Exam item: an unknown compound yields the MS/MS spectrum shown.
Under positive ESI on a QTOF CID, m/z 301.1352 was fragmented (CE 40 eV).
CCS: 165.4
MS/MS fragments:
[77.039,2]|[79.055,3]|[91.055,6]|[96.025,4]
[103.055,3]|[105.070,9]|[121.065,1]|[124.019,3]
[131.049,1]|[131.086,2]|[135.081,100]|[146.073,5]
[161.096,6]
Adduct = [M+H]+
Formula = C17H17FN2O2
Smiles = COc1ccc2c(c1)N(C(=O)c1ncccc1F)CCCC2
